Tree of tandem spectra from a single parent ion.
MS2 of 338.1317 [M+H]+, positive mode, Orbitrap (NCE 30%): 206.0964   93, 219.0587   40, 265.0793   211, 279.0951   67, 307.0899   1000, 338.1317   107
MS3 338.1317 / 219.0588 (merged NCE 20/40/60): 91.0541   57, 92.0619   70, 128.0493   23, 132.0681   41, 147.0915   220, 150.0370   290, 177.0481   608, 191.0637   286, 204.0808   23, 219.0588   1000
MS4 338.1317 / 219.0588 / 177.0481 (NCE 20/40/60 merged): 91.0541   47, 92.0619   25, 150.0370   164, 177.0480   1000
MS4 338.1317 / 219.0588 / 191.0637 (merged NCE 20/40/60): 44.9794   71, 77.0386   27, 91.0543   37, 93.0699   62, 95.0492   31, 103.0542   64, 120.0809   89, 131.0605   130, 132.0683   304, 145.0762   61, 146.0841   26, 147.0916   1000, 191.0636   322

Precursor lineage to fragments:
C19H20N3OS+, minus C8H9N gives C11H11N2OS+, minus C2H2O gives C9H9N2S+
C19H20N3OS+, minus C8H9N gives C11H11N2OS+, minus CO gives C10H11N2S+
{"formula": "C19H19N3OS", "smiles": "CNC(=O)CSc1ncc(-c2ccccc2)n1-c1ccccc1C"}
